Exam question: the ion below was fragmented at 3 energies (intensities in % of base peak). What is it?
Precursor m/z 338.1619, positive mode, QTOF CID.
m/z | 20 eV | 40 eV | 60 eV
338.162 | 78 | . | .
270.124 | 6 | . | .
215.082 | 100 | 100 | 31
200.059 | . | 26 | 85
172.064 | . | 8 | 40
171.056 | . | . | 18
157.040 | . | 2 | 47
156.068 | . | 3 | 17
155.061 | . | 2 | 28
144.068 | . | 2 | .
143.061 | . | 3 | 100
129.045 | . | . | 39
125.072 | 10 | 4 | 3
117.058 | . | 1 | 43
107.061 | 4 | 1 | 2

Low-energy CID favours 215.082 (C12H11N2O2+), whereas high-energy CID favours 143.061 (C9H7N2+).
Fragmented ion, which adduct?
[M+H]+
Which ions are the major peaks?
215.082 C12H11N2O2+; 200.059 C9H6N5O+; 172.064 C8H6N5+; 171.056 C10H7N2O+; 156.068 C10H8N2+; 155.061 C10H7N2+; 143.061 C9H7N2+
MolecularFormula:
C18H19N5O2
Structure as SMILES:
COc1ccc(C)cc1-n1ccc(C(=O)N2CC(n3cccn3)C2)n1
